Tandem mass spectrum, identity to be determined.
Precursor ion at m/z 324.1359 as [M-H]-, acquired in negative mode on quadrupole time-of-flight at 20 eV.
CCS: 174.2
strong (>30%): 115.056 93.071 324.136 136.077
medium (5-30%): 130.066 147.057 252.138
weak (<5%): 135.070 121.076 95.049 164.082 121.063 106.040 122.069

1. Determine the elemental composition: C18H19N3O3
2. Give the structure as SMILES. C#CCCC1(CCC(=O)NC2CC(C(=O)O)c3ccccc32)N=N1
3. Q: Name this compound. rac-(1R,3S)-3-{3-[3-(but-3-yn-1-yl)-3H-diazirin-3-yl]propanamido}-2,3-dihydro-1H-indene-1-carboxylic acid
